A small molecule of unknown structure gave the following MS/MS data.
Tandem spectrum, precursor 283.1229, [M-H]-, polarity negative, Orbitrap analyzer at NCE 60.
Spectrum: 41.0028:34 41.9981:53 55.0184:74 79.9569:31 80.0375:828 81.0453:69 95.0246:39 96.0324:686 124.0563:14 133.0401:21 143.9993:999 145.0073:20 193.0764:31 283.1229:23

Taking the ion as [M-H]-, the neutral mass is 283.1229 + 1.0073 = 284.1302 Da.
Accurate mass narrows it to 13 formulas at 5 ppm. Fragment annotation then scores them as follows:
C10H22FN2O4P +0.2 ppm, 95%
C12H20N4O2S -1.8 ppm, 99%
C12H17F5N2 -3.6 ppm, 68%
C14H21ClN2O2 +3.6 ppm, 62%
The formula C12H20N4O2S best accounts for the observed fragments, at -1.8 ppm and RDBE 5.
The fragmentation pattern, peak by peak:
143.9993 C4H4N2O2S-, loss of C8H15N2
81.0453 C4H5N2-, loss of C8H14N2O2S
80.0375 C4H4N2-, loss of C8H15N2O2S
The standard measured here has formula C12H20N4O2S and structure Cc1[nH]ncc1S(=O)(=O)N1CC2CCCC(N)C2C1.
Positional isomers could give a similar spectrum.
